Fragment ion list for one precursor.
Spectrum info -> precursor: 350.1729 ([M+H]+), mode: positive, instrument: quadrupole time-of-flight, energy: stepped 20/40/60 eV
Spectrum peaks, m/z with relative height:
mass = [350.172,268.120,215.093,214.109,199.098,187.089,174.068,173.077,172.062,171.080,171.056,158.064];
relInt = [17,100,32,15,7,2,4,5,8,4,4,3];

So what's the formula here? C18H19N7O
Proposed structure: Cc1cnn(CCc2nc(-c3ccc(-n4nc(C)cc4C)nc3)no2)c1
